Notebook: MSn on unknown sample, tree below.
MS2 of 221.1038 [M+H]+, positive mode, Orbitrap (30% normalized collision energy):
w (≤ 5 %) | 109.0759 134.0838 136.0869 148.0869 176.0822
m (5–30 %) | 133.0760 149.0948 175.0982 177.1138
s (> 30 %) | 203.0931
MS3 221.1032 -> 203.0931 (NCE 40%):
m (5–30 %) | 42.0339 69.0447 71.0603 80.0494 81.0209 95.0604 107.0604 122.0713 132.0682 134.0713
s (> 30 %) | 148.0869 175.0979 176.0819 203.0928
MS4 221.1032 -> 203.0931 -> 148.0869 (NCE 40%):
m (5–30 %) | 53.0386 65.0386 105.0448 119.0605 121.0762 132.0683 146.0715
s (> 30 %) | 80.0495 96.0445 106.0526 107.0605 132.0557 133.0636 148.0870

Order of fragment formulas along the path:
C10H13N4O2+ -(H2O)-> C10H11N4O+ -(C2HNO)-> C8H10N3+
{"formula": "C10H12N4O2", "smiles": "Cc1cnn(-c2c(C(=O)O)c(C)nn2C)c1"}
